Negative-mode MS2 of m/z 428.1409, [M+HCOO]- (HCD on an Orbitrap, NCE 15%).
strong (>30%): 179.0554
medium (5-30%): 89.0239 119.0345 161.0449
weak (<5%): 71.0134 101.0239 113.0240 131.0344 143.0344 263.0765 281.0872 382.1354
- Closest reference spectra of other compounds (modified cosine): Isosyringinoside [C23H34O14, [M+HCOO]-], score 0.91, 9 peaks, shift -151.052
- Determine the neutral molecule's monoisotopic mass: 383.1428
- Formulas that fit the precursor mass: C14H25NO11 (-0.2 ppm), C14H24F3N5S2 (+0.5 ppm), C15H26FNO7S (+3.4 ppm), C11H17F4N9O2 (-3.7 ppm), C15H27ClFN3O3S (-4.9 ppm); 48 CHNOPSFCl formulas within 5 ppm
- Molecular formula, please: C14H25NO11
- Composition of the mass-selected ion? C15H26NO13-
- What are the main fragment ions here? 263.0765 C10H15O8-, 179.0554 C6H11O6-, 161.0449 C6H9O5-, 143.0344 C6H7O4-, 119.0345 C4H7O4-, 89.0239 C3H5O3-
- Characteristic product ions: 113.0240 = hexuronic-acid or hexose ring fragment
- Compound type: Organic oxygen compounds / Organooxygen compounds
- Write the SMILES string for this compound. CC(=O)NC1C(O)OC(CO)C(OC2OC(CO)C(O)C(O)C2O)C1O
- Can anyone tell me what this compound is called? N-acetyllactosamine
